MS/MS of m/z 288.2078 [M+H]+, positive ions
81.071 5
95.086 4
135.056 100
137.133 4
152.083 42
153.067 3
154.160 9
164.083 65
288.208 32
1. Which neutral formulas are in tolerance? C17H25N3O (+2.7 ppm), C7H23F2N9O (+4.0 ppm), C14H29N3OS (-9.1 ppm); 8 CHNOPSFCl formulas within 10 ppm
2. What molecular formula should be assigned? C17H25N3O
3. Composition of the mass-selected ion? C17H26N3O+
4. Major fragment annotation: 164.083 C8H10N3O+, 152.083 C7H10N3O+, 135.056 C7H7N2O+
5. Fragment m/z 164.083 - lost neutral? C9H16
6. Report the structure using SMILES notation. C1CCC2(C1)CN(C(=O)c1c[nH]c(C3CC3)n1)C2C(C)C
7. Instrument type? Bruker timsTOF Pro 2
8. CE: 20 eV
9. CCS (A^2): 175.3
